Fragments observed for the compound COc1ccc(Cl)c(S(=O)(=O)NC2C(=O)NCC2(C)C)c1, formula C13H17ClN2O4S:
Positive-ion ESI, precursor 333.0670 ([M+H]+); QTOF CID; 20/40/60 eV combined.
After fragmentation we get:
strong (>30%): 125.9874 141.0109 188.9778 [C7H6ClO2S+] 333.0678 [C13H18ClN2O4S+]
medium (5-30%): 77.0396 [C6H5+] 97.9925 111.0004 [C6H4Cl+] 111.0923 [C6H11N2+] 160.9833 [C6H6ClOS+] 191.0488 [C6H11N2O3S+] 204.9730 [C7H6ClO3S+] 276.0464 [C11H15ClNO3S+]
